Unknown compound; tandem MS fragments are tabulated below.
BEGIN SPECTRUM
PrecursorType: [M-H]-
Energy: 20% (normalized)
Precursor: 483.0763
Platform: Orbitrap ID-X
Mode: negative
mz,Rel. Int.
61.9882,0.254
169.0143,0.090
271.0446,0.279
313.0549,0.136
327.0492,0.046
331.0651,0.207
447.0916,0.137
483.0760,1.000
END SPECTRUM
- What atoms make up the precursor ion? C20H19O14-
- Which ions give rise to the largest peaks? 331.0651 C13H15O10-, 313.0549 C13H13O9-, 271.0446 C11H11O8-, 169.0143 C7H5O5-
- Based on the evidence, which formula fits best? C20H20O14
- Note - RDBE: 11
- State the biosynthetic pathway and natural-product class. Shikimates and Phenylpropanoids > Phenolic acids (C6-C1)
- Groups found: ester, phenol, alcohol, glycoside, benzene ring
- Structure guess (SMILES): c1(O)cc(C(=O)OCC2OC(OC(=O)c3cc(O)c(O)c(O)c3)C(O)C(O)C2O)cc(O)c1O
- Source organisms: Phyllanthus emblica, Terminalia chebula and 6 more
